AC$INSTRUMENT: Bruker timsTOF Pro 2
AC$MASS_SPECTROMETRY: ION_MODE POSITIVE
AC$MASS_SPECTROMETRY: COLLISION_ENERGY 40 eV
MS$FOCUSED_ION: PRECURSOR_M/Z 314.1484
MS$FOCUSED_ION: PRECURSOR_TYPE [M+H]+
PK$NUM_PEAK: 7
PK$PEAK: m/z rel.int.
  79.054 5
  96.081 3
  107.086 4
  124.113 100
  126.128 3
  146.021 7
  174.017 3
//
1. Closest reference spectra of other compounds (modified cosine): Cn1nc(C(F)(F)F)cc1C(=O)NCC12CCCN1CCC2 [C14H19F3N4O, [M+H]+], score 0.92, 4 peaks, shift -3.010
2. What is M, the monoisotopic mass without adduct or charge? 313.1402
3. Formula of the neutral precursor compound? C15H18F3N3O
4. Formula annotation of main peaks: 146.021 C6H3F3N+; 124.113 C8H14N+; 79.054 C6H7+
5. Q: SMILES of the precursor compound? NC1CC12CCC(NC(=O)c1cc(C(F)(F)F)ccn1)CC2
